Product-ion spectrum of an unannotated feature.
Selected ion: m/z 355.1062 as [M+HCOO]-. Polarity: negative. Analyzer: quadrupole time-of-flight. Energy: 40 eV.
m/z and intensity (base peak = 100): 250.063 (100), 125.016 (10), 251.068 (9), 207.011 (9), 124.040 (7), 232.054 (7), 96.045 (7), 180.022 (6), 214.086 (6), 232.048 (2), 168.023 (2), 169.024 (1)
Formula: C15H19ClN2O3
Smiles: Cc1c(Cl)cccc1C(=O)N1CCCC(O)(CC(N)=O)C1
